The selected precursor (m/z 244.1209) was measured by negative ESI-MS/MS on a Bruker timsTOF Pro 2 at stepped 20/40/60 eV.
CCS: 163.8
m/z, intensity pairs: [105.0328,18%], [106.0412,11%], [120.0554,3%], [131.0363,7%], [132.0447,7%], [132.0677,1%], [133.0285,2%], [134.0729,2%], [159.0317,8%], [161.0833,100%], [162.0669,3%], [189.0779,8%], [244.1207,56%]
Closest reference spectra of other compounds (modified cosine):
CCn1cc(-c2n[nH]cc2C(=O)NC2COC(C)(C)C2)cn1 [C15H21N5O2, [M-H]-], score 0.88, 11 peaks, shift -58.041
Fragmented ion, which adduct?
[M-H]-
Formulas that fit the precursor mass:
C12H15N5O (+2.1 ppm), C9H16FN5O2 (-2.6 ppm), C12H23NS2 (+4.0 ppm), C10H20N3O2P (-4.6 ppm); 8 CHNOPSFCl formulas within 10 ppm
What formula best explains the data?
C12H15N5O
Fragmentation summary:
189.0779 C9H9N4O-, 161.0833 C8H9N4-, 159.0317 C7H3N4O-, 131.0363 C6H3N4-, 106.0412 C5H4N3-
Annotated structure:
c1[nH]nc(-c2cnn(CC)c2)c1C(=O)NC1CC1
Putative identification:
N-cyclopropyl-1'-ethyl-1H,1'H-[3,4'-bipyrazole]-4-carboxamide
